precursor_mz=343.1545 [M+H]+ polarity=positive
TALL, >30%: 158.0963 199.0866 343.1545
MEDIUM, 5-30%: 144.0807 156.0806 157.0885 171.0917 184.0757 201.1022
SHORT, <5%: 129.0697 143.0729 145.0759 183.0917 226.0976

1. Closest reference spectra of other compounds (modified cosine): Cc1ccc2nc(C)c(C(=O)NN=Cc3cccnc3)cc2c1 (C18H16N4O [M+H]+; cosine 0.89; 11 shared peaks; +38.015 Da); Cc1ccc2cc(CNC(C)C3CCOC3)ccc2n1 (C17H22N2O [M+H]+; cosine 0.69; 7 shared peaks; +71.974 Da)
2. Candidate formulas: C13H28ClN2O4P (-0.9 ppm), C14H28Cl2N2O3 (-1.4 ppm), C21H18N4O (-2.4 ppm); 25 CHNOPSFCl formulas within 5 ppm
3. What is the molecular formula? C21H18N4O
4. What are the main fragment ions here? 201.1022 C12H13N2O+; 199.0866 C12H11N2O+; 184.0757 C12H10NO+; 171.0917 C11H11N2+; 158.0963 C11H12N+; 157.0885 C11H11N+; 156.0806 C11H10N+; 144.0807 C10H10N+
5. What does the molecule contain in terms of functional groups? amide; benzene ring; pyridine; indole
6. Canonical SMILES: c1cc(C)cc2cc(C(=O)NN=Cc3c[nH]c4ccccc34)c(C)nc12
7. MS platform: Orbitrap ID-X
8. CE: stepped or merged NCE 20/45/60
